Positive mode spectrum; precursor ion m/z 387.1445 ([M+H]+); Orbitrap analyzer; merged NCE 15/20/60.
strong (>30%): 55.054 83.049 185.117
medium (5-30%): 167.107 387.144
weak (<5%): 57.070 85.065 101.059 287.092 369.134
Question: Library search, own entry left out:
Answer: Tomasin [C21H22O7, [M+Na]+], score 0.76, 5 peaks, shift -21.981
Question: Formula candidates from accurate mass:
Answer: C19H22ClF3N2O (-0.1 ppm), C21H22O7 (+1.7 ppm), C21H26Cl2F2 (-1.9 ppm), C22H21ClF2N2 (+2.8 ppm); 64 CHNOPSFCl formulas within 5 ppm
Question: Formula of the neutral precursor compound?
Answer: C21H22O7
Question: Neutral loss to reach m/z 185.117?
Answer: C11H6O4
Question: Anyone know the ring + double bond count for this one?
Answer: 11
Question: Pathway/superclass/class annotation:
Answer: Shikimates and Phenylpropanoids / Coumarins
Question: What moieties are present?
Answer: ester, alcohol, benzene ring, furan
Question: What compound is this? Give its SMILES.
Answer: CC=C(C)C(=O)OC(COc1c2ccoc2cc2oc(=O)ccc12)C(C)(C)O
Question: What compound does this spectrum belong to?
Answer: Ostruthol
